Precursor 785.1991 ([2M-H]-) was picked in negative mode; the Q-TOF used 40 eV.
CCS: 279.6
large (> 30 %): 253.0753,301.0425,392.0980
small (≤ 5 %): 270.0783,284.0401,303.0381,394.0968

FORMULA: C22H19NO4S
SMILES: O=C(O)c1cccc(C(=O)Nc2cccc(CS(=O)Cc3ccccc3)c2)c1
NAME: 3-{[3-(phenylmethanesulfinylmethyl)phenyl]carbamoyl}benzoic acid
